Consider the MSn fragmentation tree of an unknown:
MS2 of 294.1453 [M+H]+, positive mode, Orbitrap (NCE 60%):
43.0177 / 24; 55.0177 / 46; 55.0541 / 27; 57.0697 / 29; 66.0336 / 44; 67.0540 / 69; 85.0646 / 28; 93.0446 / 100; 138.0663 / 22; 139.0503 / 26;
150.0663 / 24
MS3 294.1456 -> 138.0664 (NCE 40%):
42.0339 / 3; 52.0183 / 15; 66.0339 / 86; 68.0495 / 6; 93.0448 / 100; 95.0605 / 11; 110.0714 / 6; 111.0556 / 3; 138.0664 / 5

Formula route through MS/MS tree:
C14H20N3O4+ -(C8H12O3)-> C6H8N3O+
Which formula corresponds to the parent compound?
C14H19N3O4
Candidate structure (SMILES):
Cc1cc(C(=O)N(CCC(=O)O)CC2CCCO2)ncn1
